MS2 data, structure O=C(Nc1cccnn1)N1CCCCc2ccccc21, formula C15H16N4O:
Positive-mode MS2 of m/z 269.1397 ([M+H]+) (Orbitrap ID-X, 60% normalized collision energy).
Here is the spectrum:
104.0490   54, 106.0647   31, 118.0647   42, 122.0344   57, 128.0490   25, 132.0439   1000, 146.0596   175, 146.0959   43
